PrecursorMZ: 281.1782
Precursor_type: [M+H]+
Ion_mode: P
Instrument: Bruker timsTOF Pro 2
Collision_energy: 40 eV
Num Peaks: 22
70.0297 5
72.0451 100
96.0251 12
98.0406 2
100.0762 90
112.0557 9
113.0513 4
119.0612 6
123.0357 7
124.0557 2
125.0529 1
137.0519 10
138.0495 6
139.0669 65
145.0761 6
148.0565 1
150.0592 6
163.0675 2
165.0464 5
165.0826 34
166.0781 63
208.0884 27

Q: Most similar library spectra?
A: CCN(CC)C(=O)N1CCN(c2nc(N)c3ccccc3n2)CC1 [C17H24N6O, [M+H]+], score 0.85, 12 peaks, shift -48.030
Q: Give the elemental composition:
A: C14H21FN4O
Q: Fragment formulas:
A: 139.0669 C7H8FN2+; 100.0762 C5H10NO+; 72.0451 C3H6NO+
Q: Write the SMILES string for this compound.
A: CCN(CC)C(=O)N1CCN(c2ncccc2F)CC1
